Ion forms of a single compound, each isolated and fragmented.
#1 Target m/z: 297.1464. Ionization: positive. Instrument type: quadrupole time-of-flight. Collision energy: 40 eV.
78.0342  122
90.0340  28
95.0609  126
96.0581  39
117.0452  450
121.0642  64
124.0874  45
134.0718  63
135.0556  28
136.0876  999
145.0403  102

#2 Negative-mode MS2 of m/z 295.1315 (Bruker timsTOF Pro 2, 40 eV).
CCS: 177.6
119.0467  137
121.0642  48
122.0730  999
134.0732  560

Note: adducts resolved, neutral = 296.1391 from 297.1464 as [M+H]+, 296.1388 from 295.1315 as [M-H]-.
Q: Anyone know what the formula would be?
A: C15H16N6O
Q: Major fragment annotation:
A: from the [M-H]- precursor, 134.0732 C7H8N3-; 122.0730 C6H8N3-
Q: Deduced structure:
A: Cc1nc(C2CCCN2C(=O)c2ccc(C#N)c(C)n2)n[nH]1
